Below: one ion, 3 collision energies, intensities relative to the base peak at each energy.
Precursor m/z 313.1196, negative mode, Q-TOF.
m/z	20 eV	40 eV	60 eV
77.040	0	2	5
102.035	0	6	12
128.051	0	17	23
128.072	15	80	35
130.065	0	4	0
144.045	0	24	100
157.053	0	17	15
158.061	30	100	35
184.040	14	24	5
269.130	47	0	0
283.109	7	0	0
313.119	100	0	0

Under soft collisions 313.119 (C17H17N2O4-) leads; under hard collisions 144.045 (C9H6NO-) leads.
ADDUCT	[M-H]-
FORMULA	C17H18N2O4
SMILES	CC1(C(=O)O)CCN(C(=O)Cn2ccc(=O)c3ccccc32)C1
NAME	3-methyl-1-[2-(4-oxo-1,4-dihydroquinolin-1-yl)acetyl]pyrrolidine-3-carboxylic acid
